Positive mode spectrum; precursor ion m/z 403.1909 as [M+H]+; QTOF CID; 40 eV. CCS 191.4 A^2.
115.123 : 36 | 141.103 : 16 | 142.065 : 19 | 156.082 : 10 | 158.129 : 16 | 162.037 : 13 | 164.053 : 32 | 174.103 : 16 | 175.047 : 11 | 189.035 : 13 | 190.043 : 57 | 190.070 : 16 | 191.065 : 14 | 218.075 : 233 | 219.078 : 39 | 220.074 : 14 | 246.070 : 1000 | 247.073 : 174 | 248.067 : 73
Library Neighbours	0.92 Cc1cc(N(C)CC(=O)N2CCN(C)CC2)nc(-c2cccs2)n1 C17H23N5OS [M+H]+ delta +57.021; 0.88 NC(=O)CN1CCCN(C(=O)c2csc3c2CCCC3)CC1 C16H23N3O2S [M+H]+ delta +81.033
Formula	C19H26N6O2S
Smiles	CCc1ccccc1-n1cnnc1SCC(=O)N1CCCC(CNC(N)=O)C1
